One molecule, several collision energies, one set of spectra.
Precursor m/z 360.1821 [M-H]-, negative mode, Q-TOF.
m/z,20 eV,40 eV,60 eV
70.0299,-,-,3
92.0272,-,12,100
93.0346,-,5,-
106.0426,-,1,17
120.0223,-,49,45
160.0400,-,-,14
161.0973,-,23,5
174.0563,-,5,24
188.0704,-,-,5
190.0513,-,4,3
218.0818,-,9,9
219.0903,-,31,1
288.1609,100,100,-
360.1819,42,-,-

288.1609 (C17H22NO3-) is most intense at low collision energy but is overtaken by 92.0272 (C6H4O-) at high collision energy.
Fragments: 288.1609 C17H22NO3-, 219.0903 C12H13NO3-, 174.0563 C10H8NO2-, 161.0973 C11H13O-, 160.0400 C9H6NO2-, 120.0223 C7H4O2-, 106.0426 C7H6O-, 92.0272 C6H4O-
Formula: C20H27NO5
Smiles: O=C(O)CCN(C(=O)c1ccc(OC2CCCC2)cc1)C1CCOCC1
Name: 3-{1-[4-(cyclopentyloxy)phenyl]-N-(oxan-4-yl)formamido}propanoic acid
